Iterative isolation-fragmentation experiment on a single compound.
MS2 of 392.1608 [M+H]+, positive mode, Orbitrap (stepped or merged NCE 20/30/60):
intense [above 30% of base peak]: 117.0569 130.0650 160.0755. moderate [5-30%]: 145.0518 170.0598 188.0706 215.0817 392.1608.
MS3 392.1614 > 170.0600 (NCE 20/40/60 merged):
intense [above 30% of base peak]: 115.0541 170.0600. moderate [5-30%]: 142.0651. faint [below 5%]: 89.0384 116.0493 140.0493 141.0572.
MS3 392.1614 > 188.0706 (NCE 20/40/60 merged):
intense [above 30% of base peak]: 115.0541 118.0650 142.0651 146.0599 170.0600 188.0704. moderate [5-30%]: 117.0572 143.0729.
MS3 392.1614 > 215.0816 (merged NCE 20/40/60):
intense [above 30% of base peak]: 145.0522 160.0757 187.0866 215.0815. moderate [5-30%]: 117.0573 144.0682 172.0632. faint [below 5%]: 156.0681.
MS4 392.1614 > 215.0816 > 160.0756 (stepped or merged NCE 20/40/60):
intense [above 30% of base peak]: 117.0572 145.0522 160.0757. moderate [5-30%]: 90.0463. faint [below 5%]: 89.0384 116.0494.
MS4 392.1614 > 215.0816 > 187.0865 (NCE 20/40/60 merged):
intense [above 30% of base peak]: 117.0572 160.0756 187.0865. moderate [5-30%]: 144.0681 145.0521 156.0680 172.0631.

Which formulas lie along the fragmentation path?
C22H22N3O4+ -(C11H14N2O3)-> C11H8NO+
C22H22N3O4+ -(C11H12N2O2)-> C11H10NO2+
C22H22N3O4+ -(C10H11NO2)-> C12H11N2O2+ -(C2HNO)-> C10H10NO+
C22H22N3O4+ -(C10H11NO2)-> C12H11N2O2+ -(CO)-> C11H11N2O+
From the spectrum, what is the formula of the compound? C22H21N3O4
Ontology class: Organic acids and derivatives / Carboxylic acids and derivatives
Resolved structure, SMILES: COc1ccc2c(ccn2CC(=O)NC(Cc2c[nH]c3ccccc23)C(=O)O)c1
